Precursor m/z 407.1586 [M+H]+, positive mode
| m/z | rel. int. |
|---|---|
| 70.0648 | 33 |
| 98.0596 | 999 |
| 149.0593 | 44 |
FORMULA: C21H21F3N2O3
FRAGMENTS: 149.0593 C9H9O2+, 98.0596 C5H8NO+, 70.0648 C4H8N+
SMILES: CCOc1ccccc1C(=O)N(CN1CCCC1=O)c1cccc(C(F)(F)F)c1
INSTRUMENT: Orbitrap ID-X
COLLISION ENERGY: 15% (normalized)
